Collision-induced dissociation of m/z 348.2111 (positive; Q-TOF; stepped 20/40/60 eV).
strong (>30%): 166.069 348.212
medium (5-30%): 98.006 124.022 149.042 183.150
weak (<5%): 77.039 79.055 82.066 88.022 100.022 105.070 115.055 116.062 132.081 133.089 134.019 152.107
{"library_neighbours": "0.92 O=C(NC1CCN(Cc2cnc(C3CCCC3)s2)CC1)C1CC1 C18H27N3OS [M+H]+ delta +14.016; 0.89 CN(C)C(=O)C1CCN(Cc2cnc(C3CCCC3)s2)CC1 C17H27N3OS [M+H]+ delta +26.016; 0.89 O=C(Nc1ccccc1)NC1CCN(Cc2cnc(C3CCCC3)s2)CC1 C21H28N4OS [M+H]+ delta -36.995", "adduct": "[M+H]+", "formula": "C19H29N3OS", "precursor_ion": "C19H30N3OS+", "fragments": "183.150 C10H19N2O+; 166.069 C9H12NS+; 149.042 C9H9S+; 132.081 C9H10N+; 124.022 C6H6NS+; 100.022 C4H6NS+; 98.006 C4H4NS+; 79.055 C6H7+", "smiles": "O=C1CCCCN1C1CCN(Cc2cnc(C3CCCC3)s2)CC1"}
